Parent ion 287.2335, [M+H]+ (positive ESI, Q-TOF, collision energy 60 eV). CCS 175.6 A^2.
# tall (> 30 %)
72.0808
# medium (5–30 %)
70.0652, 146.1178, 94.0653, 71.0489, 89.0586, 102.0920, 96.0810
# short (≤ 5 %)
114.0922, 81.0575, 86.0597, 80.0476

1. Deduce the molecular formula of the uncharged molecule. C15H30N2O3
2. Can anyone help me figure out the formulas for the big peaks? 146.1178 C7H16NO2+; 102.0920 C5H12NO+; 96.0810 C6H10N+; 94.0653 C6H8N+; 89.0586 C4H9O2+; 72.0808 C4H10N+; 71.0489 C4H7O+; 70.0652 C4H8N+
3. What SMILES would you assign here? COCC(O)CN(C)C(C)C(=O)NC1CCC(C)CC1
